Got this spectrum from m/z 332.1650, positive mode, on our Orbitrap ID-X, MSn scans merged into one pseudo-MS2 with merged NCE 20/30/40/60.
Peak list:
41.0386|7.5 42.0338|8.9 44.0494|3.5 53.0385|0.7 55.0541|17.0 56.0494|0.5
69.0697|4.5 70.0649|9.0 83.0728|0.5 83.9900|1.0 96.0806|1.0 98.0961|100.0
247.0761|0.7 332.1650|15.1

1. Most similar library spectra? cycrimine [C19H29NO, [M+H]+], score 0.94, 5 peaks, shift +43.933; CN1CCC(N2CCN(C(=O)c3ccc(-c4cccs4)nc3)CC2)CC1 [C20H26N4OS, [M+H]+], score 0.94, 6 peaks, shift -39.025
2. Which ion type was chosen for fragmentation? [M+H]+
3. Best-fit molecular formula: C15H21N7S
4. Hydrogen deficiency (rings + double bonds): 9
5. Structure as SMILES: CC(C)c1cc(-c2nn3c(CN4CCCCC4)nnc3s2)n[nH]1
